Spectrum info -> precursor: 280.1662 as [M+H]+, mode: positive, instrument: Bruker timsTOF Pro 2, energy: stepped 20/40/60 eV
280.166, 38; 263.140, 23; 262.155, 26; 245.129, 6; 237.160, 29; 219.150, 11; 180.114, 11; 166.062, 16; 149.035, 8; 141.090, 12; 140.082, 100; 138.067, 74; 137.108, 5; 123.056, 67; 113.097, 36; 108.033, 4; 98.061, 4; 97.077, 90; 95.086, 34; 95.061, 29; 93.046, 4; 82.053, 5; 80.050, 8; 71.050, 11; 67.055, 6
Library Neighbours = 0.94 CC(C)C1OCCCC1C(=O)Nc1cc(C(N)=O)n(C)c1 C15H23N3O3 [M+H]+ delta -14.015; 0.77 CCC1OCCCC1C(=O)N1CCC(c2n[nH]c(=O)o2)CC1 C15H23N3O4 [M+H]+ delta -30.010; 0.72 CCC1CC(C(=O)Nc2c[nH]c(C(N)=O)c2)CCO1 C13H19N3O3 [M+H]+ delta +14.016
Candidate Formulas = C14H21N3O3 (+2.3 ppm), C12H23F2N3S (+3.0 ppm), C12H18FN7 (-6.6 ppm), C11H25N3O3S (-9.8 ppm); 11 CHNOPSFCl formulas within 10 ppm
Formula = C14H21N3O3
Fragments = 140.082 C6H10N3O+, 138.067 C6H8N3O+, 97.077 C5H9N2+
Smiles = CCC1OCCCC1C(=O)Nc1cc(C(N)=O)n(C)c1
